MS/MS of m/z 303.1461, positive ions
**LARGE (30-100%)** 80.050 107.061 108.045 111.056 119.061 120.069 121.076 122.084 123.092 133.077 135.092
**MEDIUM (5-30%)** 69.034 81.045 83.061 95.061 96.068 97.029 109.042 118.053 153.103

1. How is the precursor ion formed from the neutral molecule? [M+H]+
2. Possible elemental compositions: C9H24Cl2N6O (-0.1 ppm), C15H18N4O3 (+3.1 ppm), C7H23ClN8OS (-5.2 ppm), C10H24F2N4S2 (-7.4 ppm); 32 CHNOPSFCl formulas within 10 ppm
3. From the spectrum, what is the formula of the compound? C15H18N4O3
4. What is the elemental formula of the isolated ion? C15H19N4O3+
5. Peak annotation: 121.076 C7H9N2+; 108.045 C6H6NO+; 107.061 C6H7N2+
6. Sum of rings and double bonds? 9
7. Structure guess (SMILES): C1(c2nccn2C)OCCC1C(=O)NCc1ncccc1O
8. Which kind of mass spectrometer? Bruker timsTOF Pro 2
9. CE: 60 eV
10. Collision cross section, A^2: 171.1
